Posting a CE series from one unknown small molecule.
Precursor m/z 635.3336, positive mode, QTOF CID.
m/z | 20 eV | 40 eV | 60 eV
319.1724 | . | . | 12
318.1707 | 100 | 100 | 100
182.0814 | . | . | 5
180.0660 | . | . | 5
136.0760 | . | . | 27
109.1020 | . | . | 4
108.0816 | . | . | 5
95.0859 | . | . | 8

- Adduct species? [2M+H]+
- MolecularFormula: C18H23NO4
- Structure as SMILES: Cc1cc(OCC(=O)O)ccc1NC(=O)CC1CC2CCC1C2
